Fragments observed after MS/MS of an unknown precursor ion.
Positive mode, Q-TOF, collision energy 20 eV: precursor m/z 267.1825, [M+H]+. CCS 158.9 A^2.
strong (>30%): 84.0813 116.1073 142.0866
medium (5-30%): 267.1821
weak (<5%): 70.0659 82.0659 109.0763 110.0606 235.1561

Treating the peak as [M+H]+ leaves a neutral of 267.1825 - 1.0073 = 266.1752 Da.
Formula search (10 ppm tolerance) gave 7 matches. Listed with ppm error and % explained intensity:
C10H23FN4O3 -0.7 ppm, 57%
C11H27N2O3P -2.7 ppm, 57%
C13H22N4O2 +3.6 ppm, 100%
C8H23ClN8 +6.8 ppm, 56%
Chosen: C13H22N4O2. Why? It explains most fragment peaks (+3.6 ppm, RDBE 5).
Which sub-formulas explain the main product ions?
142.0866 C7H12NO2+, loss of C6H11N3
116.1073 C6H14NO+, loss of C7H9N3O
109.0763 C6H9N2+, loss of C7H14N2O2
84.0813 C5H10N+, loss of C8H13N3O2; tetrahydropyridinium (piperidine type)
82.0659 C5H8N+, loss of C8H15N3O2
Compound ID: 3-methoxy-N-[2-(1-methyl-1H-pyrazol-4-yl)ethyl]piperidine-1-carboxamide; molecular formula C13H22N4O2; SMILES C(=O)(NCCc1cnn(C)c1)N1CCCC(OC)C1
WARNING: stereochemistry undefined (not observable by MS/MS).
